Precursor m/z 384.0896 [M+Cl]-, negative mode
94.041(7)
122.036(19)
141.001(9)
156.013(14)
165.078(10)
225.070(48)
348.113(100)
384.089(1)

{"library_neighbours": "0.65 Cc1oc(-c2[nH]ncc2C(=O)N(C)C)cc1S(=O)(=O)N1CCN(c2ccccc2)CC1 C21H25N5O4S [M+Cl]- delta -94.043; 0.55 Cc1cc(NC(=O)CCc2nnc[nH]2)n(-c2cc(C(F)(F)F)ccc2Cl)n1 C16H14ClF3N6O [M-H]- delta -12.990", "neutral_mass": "349.1209", "formula": "C15H19N5O3S", "groups": "amide, sulfonamide, benzene ring, piperazine", "smiles": "O=C(CCc1nnc[nH]1)N1CCN(S(=O)(=O)c2ccccc2)CC1", "instrument": "Bruker timsTOF Pro 2", "collision_energy": "stepped 20/40/60 eV", "ccs": "252.7"}
